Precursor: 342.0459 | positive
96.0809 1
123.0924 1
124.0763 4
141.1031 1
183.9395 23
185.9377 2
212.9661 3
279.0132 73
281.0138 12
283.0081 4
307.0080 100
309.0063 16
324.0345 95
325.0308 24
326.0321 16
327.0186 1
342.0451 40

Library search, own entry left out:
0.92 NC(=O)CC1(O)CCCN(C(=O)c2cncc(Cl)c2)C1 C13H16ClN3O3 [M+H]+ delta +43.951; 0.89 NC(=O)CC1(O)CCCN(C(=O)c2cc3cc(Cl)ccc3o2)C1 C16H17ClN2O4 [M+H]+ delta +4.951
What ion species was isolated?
[M+H]+
Proposed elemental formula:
C13H16BrN3O3
Which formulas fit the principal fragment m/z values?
324.0345 C13H15BrN3O2+, 307.0080 C13H12BrN2O2+, 279.0132 C12H12BrN2O+, 212.9661 C7H6BrN2O+, 183.9395 C6H3BrNO+, 124.0763 C7H10NO+
Can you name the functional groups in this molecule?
amide, alcohol, pyridine, piperidine, aryl bromide
What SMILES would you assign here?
NC(=O)CC1(O)CCCN(C(=O)c2ccncc2Br)C1
Which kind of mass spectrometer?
Bruker timsTOF Pro 2
Energy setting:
20 eV
Collision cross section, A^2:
166.4
